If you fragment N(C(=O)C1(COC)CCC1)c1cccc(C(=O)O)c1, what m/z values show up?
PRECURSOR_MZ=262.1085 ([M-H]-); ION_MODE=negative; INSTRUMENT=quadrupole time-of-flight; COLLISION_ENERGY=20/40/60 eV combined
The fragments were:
Product m/z, rel_int
218.119, 100
262.109, 58
142.088, 35
92.051, 7
174.056, 4
190.087, 3
Collision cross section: 172.9
